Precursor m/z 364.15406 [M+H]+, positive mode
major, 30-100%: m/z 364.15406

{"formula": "C22H21NO4", "instrument": "Orbitrap ID-X", "collision_energy": "NCE 20%"}
